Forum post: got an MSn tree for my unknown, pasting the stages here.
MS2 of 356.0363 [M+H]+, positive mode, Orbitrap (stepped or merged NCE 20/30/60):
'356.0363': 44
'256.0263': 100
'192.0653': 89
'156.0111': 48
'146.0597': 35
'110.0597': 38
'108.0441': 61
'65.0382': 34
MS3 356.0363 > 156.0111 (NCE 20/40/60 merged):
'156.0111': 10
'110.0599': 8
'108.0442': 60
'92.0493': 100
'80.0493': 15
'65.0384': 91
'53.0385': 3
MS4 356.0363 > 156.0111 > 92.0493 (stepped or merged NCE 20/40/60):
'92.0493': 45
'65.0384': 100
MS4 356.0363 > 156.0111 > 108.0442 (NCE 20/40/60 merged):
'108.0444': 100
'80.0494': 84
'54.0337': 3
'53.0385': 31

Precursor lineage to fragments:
C13H14N3O5S2+ -(C7H8N2O3S)-> C6H6NO2S+ -(O2S)-> C6H6N+
C13H14N3O5S2+ -(C7H8N2O3S)-> C6H6NO2S+ -(OS)-> C6H6NO+
Based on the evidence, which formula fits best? C13H13N3O5S2. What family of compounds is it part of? Benzenoids > Benzene and substituted derivatives > Benzenesulfonamides. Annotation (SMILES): O=C(O)CCC(=O)Nc1ccc(S(=O)(=O)Nc2nccs2)cc1. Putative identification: succinylsulfathiazole.
